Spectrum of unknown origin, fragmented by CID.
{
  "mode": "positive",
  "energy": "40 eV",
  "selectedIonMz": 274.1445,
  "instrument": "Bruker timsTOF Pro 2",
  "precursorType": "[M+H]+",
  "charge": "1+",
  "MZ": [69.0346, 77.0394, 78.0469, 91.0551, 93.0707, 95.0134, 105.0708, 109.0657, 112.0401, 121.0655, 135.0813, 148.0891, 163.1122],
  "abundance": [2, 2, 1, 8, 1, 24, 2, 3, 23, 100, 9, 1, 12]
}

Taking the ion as [M+H]+, the neutral mass is 274.1445 - 1.0073 = 273.1372 Da.
Tolerance 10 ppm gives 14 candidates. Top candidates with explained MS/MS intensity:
C13H20FNO4 -1.5 ppm, 100%
C16H19NO3 +2.7 ppm, 100%
C10H20N5O2P +6.5 ppm, 100%
C9H16FN7O2 +8.3 ppm, 100%
C13H23NO3S -9.7 ppm, 100%
Fragment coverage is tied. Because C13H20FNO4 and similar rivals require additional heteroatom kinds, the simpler C16H19NO3 is chosen (+2.7 ppm; RDBE 8).
Annotated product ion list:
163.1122 C11H15O+, loss of C5H5NO2
121.0655 C8H9O+, loss of C8H11NO2; methoxybenzyl
112.0401 C5H6NO2+, loss of C11H14O
95.0134 C5H3O2+, loss of C11H17NO
91.0551 C7H7+, loss of C9H13NO3; benzyl/tropylium
Bond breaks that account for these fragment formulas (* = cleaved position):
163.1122 *C(C)(C)Cc1ccc(OC)cc1
121.0655 *Cc1ccc(OC)cc1
112.0401 *NC(=O)c1ccoc1
95.0134 *C(=O)c1ccoc1
The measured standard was N-[1-(4-methoxyphenyl)-2-methylpropan-2-yl]furan-3-carboxamide (C16H19NO3), SMILES COc1ccc(CC(C)(C)NC(=O)c2ccoc2)cc1.
